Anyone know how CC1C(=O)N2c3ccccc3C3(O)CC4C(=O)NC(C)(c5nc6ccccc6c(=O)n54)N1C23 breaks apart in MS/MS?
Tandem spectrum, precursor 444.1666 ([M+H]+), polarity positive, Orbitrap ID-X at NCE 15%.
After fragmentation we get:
187.0864 3 C11H11N2O+
199.0866 100 C12H11N2O+
228.0771 40 C12H10N3O2+
240.0765 3 C13H10N3O2+
403.1408 2 C22H19N4O4+
426.1572 24 C24H20N5O3+
444.1677 5 C24H22N5O4+
